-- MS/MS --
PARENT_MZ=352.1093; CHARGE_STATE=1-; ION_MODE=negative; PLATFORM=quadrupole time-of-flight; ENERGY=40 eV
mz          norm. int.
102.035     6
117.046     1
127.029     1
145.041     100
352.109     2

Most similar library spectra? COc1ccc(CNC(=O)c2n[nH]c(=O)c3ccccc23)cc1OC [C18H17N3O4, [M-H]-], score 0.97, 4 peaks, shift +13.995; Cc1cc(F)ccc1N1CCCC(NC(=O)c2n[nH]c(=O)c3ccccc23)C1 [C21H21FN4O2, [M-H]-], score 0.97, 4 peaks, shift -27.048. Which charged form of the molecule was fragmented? [M-H]-. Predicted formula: C19H16FN3O3. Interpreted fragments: 145.041 C8H5N2O-, 102.035 C7H4N-. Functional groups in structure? amide, benzene ring, aryl fluoride. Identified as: N-(7-fluoro-2,3,4,5-tetrahydro-1-benzoxepin-5-yl)-4-oxo-3,4-dihydrophthalazine-1-carboxamide. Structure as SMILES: O=C(NC1CCCOc2ccc(F)cc21)c1n[nH]c(=O)c2ccccc12.
